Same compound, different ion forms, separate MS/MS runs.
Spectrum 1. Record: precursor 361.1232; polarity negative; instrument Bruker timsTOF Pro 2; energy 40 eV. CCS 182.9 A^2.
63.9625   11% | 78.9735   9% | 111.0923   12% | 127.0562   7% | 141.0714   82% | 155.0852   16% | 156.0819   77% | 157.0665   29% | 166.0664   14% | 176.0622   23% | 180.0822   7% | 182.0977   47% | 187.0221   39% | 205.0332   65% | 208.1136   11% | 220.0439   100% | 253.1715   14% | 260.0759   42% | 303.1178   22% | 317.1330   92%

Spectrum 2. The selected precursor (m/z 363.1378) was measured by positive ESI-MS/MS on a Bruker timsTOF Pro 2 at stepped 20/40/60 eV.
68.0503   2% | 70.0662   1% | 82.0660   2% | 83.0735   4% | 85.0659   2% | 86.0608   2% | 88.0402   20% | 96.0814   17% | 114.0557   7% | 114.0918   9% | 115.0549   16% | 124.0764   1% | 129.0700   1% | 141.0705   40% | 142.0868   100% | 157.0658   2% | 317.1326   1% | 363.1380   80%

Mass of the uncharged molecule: 362.1305 from 361.1232 as [M-H]-, 362.1305 from 363.1378 as [M+H]+.
1. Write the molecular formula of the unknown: C18H22N2O4S
2. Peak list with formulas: from the [M+H]+ precursor, 142.0868 C7H12NO2+; 141.0705 C11H9+; 114.0918 C6H12NO+; 96.0814 C6H10N+; 88.0402 C3H6NO2+
3. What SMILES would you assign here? Cc1ccc2ccccc2c1S(=O)(=O)NC1CCN(CC(=O)O)CC1
